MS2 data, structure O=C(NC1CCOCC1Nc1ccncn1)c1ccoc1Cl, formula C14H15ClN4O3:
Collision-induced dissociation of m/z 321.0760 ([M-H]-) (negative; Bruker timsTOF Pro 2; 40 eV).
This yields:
Small (below 5%): 209.086 241.106. Medium (5-30%): 65.004 146.075 176.083. Large (above 30% of base peak): 94.041 100.980 183.068 219.089.
Ion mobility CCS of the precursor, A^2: 171.8
